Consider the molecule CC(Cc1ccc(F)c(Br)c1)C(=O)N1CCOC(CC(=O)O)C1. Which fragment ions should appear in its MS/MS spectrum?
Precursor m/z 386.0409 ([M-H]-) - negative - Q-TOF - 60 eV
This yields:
above 30% of base peak | 78.919
5-30% | 135.062, 115.056
below 5% | 141.034
Ion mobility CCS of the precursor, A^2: 182.6
